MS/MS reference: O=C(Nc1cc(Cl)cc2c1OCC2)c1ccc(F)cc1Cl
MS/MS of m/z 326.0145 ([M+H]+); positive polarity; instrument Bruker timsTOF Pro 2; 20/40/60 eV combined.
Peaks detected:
156.986 999 C7H3ClFO+
128.991 378 C6H3ClF+
326.015 290 C15H11Cl2FNO2+
308.004 162 C15H9Cl2FNO+
125.016 77 C7H6Cl+
108.984 63 C6H2Cl+
89.039 50 C7H5+
118.042 26
